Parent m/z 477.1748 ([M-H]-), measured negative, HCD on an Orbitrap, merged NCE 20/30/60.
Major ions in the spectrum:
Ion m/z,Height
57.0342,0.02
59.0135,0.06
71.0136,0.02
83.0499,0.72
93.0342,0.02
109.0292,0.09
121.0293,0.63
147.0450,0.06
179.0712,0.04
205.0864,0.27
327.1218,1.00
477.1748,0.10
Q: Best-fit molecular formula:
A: C24H30O10
Q: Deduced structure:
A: O=C(CCc1ccc(O)c(O)c1)CC(CCc1ccc(O)c(O)c1)OC1OCC(O)C(O)C1O
Q: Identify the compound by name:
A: Oregonin
